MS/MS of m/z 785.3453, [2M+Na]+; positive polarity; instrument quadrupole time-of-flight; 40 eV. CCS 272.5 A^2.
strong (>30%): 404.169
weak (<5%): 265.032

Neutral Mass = 381.1776
Formula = C18H22F3N5O
Name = N-{[6-(trifluoromethyl)-[1,2,4]triazolo[4,3-a]pyridin-3-yl]methyl}-1-azaspiro[4.5]decane-1-carboxamide
Smiles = O=C(NCc1nnc2ccc(C(F)(F)F)cn12)N1CCCC12CCCCC2
